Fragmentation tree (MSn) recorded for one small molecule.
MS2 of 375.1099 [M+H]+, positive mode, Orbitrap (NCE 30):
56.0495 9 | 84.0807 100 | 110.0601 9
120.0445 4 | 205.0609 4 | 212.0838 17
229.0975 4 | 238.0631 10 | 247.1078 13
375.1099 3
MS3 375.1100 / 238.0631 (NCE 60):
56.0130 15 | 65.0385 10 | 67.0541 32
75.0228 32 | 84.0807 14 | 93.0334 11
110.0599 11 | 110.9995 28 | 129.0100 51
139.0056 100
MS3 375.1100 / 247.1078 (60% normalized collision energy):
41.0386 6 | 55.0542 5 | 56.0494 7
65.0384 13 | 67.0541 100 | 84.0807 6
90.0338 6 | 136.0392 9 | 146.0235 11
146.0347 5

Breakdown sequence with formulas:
C19H20ClN2O4+, minus C7H7NO2 gives C12H13ClNO2+
C19H20ClN2O4+, minus C6H5ClO gives C13H15N2O3+
{"formula": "C19H19ClN2O4", "smiles": "C1CC(Oc2ccccc2Cl)CCN1C(=O)Nc1cccc(C(=O)O)c1"}
